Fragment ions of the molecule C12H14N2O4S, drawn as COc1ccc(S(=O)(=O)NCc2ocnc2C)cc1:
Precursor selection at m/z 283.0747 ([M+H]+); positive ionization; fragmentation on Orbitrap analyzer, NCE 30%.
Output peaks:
m/z;intensidade
84.0442;24
96.0442;37
123.0438;16
125.0595;11
135.0551;18
155.0159;28
171.0110;100
283.0749;33
